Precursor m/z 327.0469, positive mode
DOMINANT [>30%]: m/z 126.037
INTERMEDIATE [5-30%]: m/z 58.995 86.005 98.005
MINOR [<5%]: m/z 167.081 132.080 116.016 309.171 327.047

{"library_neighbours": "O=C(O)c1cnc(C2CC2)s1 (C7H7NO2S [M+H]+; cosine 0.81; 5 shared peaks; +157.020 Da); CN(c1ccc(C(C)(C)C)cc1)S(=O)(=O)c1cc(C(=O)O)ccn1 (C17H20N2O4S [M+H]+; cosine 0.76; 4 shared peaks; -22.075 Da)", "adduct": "[M+H]+", "formula": "C13H14N2O4S2", "smiles": "c1(S(=O)(=O)NC(C)(C)c2nccs2)cccc(C(=O)O)c1", "instrument": "Orbitrap ID-X", "collision_energy": "merged NCE 15/20/60"}
